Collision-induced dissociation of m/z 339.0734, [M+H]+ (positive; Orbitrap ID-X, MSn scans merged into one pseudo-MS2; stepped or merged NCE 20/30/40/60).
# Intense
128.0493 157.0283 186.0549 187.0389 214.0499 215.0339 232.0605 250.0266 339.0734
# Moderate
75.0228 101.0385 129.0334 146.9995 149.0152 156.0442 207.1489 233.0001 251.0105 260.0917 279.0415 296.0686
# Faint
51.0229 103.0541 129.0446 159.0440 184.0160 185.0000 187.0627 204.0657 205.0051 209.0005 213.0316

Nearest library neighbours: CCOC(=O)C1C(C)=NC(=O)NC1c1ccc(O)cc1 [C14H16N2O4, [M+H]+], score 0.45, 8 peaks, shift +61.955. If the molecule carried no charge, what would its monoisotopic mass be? 338.0669. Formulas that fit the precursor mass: C15H15ClN2O5 (-2.4 ppm), C12H18O9S (-3.0 ppm), C8H14F4N4O4S (-3.2 ppm), C9H18F3N2O4PS (-4.7 ppm); 51 CHNOPSFCl formulas within 5 ppm. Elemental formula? C15H15ClN2O5. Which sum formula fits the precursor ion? C15H16ClN2O5+. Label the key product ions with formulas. 296.0686 C14H15ClNO4+, 260.0917 C14H14NO4+, 250.0266 C12H9ClNO3+, 233.0001 C12H6ClO3+, 232.0605 C12H10NO4+, 215.0339 C12H7O4+, 214.0499 C12H8NO3+, 186.0549 C11H8NO2+. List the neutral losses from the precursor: CHNO (isocyanic acid) to 296.0686. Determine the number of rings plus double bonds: 9. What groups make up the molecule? ester, urea, benzene ring, aryl chloride. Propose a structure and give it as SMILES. CCOC(=O)C1=C(C)NC(=O)NC1c1cc2c(cc1Cl)OCO2. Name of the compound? ethyl 4-(6-chloro-1,3-benzodioxol-5-yl)-6-methyl-2-oxo-1,2,3,4-tetrahydro-5-pyrimidinecarboxylate.
